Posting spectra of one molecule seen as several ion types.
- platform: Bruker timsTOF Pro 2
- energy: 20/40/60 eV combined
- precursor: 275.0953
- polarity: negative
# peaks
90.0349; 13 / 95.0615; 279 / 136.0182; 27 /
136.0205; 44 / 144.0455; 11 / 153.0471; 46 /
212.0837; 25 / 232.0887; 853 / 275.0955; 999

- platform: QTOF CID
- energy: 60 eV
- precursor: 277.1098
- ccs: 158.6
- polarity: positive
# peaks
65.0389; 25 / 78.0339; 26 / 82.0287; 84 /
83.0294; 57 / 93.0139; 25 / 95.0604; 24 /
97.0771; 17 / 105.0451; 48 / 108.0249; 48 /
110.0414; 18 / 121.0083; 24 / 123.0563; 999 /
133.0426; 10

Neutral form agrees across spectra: 276.1026 from 275.0953 as [M-H]-, 276.1025 from 277.1098 as [M+H]+.
Identify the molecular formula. C13H13FN4O2. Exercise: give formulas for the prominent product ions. from the [M+H]+ precursor, 108.0249 C6H3FN+; 105.0451 C6H5N2+. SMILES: Cc1c(C(=O)Nc2ccc(F)c(C(N)=O)c2)cnn1C. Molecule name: N-(3-carbamoyl-4-fluorophenyl)-1,5-dimethyl-1H-pyrazole-4-carboxamide.
